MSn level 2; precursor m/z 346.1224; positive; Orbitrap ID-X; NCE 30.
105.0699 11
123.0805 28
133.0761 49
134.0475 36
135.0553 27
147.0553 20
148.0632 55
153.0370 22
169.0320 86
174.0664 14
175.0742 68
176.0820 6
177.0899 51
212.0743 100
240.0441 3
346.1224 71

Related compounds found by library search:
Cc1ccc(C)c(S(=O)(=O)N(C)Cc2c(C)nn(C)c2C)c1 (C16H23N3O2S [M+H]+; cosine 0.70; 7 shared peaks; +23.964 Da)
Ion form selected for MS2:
[M+H]+
Elemental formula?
C17H19N3O3S
Which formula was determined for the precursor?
C17H20N3O3S+
Predicted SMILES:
Cc1ccc(S(=O)(=O)NCCn2cc(-c3ccco3)cn2)cc1C
